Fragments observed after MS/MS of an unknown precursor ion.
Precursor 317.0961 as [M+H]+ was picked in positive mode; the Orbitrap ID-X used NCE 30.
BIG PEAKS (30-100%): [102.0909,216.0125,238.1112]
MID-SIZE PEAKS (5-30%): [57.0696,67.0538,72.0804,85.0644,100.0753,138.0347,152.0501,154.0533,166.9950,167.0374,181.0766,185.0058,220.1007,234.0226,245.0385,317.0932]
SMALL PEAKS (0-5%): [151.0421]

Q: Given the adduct [M+H]+, what is the neutral mass? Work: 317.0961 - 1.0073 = 316.0888 Da.
Considering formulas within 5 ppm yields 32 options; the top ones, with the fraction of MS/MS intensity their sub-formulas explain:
C9H22ClN4O2PS -0.4 ppm, 84%
C13H17FN2O4S -1.5 ppm, 100%
C12H15F2N4O2P -3.9 ppm, 95%
Fragment-based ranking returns C13H17FN2O4S; error = -1.5 ppm, RDBE = 6.
Formulas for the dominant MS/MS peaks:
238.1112 C12H15FN2O2+, loss of CH3O2S
216.0125 C8H7FNO3S+, loss of C5H11NO
102.0909 C5H12NO+, loss of C8H6FNO3S
100.0753 C5H10NO+, loss of C8H8FNO3S
85.0644 C5H9O+, loss of C8H9FN2O3S
In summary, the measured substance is CS(=O)(=O)Nc1ccc(F)cc1C(=O)NC1CCOCC1, of composition C13H17FN2O4S.
